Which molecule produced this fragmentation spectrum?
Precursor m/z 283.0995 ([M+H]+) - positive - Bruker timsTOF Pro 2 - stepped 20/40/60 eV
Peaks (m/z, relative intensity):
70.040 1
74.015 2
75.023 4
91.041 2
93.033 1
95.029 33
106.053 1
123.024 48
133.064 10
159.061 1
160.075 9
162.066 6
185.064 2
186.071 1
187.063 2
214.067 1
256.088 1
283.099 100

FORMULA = C15H11FN4O
SMILES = O=C(Nc1cccc(-n2cnnc2)c1)c1cccc(F)c1
